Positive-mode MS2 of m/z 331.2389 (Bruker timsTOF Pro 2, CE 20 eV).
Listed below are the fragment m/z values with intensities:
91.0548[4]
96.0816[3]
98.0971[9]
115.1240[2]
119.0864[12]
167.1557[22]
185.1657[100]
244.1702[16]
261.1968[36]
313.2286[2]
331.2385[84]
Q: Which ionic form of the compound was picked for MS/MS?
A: [M+H]+
Q: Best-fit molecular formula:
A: C20H30N2O2
Q: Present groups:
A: amide; benzene ring; piperidine
Q: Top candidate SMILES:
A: CCCC(=O)NCC1CCCN(C(=O)C(CC)c2ccccc2)C1
